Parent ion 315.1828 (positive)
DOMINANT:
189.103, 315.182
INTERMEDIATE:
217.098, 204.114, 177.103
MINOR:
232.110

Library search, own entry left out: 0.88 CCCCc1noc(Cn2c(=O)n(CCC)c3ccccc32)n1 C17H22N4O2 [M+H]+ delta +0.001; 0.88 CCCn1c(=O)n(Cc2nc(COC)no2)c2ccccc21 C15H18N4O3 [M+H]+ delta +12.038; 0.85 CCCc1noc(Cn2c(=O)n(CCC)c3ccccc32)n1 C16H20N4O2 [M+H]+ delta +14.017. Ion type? [M+H]+. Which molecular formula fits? C17H22N4O2. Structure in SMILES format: CCCn1c(=O)n(Cc2nc(C(C)(C)C)no2)c2ccccc21. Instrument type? Bruker timsTOF Pro 2. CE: 20 eV. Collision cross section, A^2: 177.0.
